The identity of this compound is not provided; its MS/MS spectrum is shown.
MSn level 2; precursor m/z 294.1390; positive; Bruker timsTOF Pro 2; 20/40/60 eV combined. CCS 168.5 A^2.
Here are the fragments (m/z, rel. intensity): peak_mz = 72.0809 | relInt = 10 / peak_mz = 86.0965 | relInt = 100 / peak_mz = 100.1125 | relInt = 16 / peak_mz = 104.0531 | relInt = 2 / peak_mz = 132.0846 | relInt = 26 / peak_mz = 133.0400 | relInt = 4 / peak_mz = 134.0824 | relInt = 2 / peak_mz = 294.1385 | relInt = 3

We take [M+H]+, so the intact neutral weighs 294.1390 - 1.0073 = 293.1317 Da.
Of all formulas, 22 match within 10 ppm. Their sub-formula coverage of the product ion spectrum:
C13H19N5OS +2.4 ppm, 99%
C8H19F4N5S +6.8 ppm, 97%
C12H23NO5S +6.9 ppm, 98%
Peak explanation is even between C13H19N5OS and C12H23NO5S. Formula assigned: C13H19N5OS (+2.4 ppm, RDBE 7).
Peak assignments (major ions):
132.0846 C6H14NS+, loss of C7H6N4O
100.1125 C6H14N+, loss of C7H6N4OS
86.0965 C5H12N+, loss of C8H8N4OS
72.0809 C4H10N+, loss of C9H10N4OS
Fragment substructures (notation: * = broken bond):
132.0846 *SCCN(CC)CC
100.1125 *CCN(CC)CC
86.0965 *CN(CC)CC
72.0809 *N(CC)CC
The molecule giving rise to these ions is n1(-c2ccc(O)cc2)nnnc1SCCN(CC)CC (C13H19N5OS).
